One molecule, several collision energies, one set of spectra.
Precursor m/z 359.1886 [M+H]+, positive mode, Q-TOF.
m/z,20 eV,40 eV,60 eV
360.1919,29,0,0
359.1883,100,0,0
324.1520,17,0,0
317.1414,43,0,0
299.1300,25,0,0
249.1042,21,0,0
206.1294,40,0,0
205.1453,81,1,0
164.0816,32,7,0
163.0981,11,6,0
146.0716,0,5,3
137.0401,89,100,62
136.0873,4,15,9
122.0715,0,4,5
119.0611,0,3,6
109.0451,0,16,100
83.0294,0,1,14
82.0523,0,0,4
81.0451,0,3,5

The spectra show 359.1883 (C19H24FN4O2+) as the strongest signal at low energy, with 109.0451 (C7H6F+) taking its place at high energy.
Q: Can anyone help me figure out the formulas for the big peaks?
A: 324.1520 C19H19FN3O+; 317.1414 C16H18FN4O2+; 299.1300 C16H16FN4O+; 249.1042 C13H14FN2O2+; 205.1453 C11H17N4+; 164.0816 C8H10N3O+; 163.0981 C8H11N4+; 137.0401 C8H6FO+
Q: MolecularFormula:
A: C19H23FN4O2
Q: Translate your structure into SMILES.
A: c1(C(=O)NC2CCC(=O)NC2c2ccnn2C(C)C)ccc(C)c(F)c1
